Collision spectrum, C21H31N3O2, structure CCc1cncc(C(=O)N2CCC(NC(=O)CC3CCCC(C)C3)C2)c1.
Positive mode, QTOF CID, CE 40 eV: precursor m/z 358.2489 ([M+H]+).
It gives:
220.1451|69 C12H18N3O+,203.1183|5 C12H15N2O+,136.0764|8 C8H10NO+,134.0607|100 C8H8NO+,111.1177|6 C8H15+,
106.0658|27 C7H8N+,97.1018|2 C7H13+,79.0552|2 C6H7+,77.0396|2 C6H5+,70.0661|5 C4H8N+,
69.0709|6 C5H9+
CCS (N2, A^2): 195.8
